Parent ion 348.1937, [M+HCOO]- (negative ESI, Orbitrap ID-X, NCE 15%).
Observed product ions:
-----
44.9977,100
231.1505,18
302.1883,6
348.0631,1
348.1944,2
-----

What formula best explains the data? C17H25N3O2
Fragment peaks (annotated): 302.1883 C17H24N3O2-; 231.1505 C14H19N2O-
Index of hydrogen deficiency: 7
Translate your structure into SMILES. NC(=O)CCN(Cc1ccccc1)C(=O)NC1CCCCC1
